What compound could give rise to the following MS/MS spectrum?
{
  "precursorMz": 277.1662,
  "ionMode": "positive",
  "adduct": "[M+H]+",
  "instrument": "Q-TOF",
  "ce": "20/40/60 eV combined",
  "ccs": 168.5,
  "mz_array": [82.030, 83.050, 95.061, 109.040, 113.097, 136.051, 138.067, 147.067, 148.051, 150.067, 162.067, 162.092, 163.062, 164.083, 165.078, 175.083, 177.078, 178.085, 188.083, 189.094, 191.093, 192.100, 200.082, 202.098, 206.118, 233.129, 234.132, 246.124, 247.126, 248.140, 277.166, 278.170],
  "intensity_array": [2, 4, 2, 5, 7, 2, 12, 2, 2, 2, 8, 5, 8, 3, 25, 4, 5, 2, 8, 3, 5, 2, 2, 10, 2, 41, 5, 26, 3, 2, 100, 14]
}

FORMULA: C14H20N4O2
SMILES: Cc1noc2ncnc(N(C)CCC3CCOCC3)c12
